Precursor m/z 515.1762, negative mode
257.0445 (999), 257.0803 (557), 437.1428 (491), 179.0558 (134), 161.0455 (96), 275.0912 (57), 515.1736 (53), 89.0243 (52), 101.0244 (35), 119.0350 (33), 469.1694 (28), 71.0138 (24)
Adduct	[M+HCOO]-
Formula	C22H30O11
Fragments	437.1428 C21H25O10-, 275.0912 C15H15O5-, 257.0803 C15H13O4-, 179.0558 C6H11O6-, 161.0455 C6H9O5-
Class	Fatty acyl glycosides
Np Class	Shikimates and Phenylpropanoids > Coumarins > Simple coumarins
Groups	alcohol; methoxy; glycoside; benzene ring
Smiles	COc1cc2oc(=O)ccc2c(OC)c1CC(O)C(C)(C)OC1OC(CO)C(O)C(O)C1O
Reported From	Toddalia asiatica
Instrument	Orbitrap ID-X
Collision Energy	NCE 15
